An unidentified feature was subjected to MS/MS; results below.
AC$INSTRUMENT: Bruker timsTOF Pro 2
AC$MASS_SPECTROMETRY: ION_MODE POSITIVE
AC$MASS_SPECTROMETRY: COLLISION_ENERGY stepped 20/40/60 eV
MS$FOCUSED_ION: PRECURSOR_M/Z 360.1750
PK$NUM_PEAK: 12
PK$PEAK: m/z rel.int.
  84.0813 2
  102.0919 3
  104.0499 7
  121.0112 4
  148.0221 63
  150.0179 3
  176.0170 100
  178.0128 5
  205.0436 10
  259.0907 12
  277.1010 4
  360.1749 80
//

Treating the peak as [M+H]+ leaves a neutral of 360.1750 - 1.0073 = 359.1677 Da.
Of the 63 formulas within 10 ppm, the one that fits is C19H25N3O2S (+2.7 ppm, RDBE 9).
How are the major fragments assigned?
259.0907 C14H15N2OS+, loss of C5H11NO
205.0436 C10H9N2OS+, loss of C9H17NO
176.0170 C9H6NOS+, loss of C10H20N2O
148.0221 C8H6NS+, loss of C11H20N2O2
These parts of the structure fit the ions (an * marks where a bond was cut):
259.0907 *C1CCN(C(=O)c2nsc3ccc(C)cc23)CC1
176.0170 *C(=O)c1nsc2ccc(C)cc12
148.0221 *c1nsc2ccc(C)cc12
Matched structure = 5-methyl-3-[4-(1,4-oxazepan-4-yl)piperidine-1-carbonyl]-1,2-benzothiazole, C19H25N3O2S, Cc1ccc2snc(C(=O)N3CCC(N4CCCOCC4)CC3)c2c1
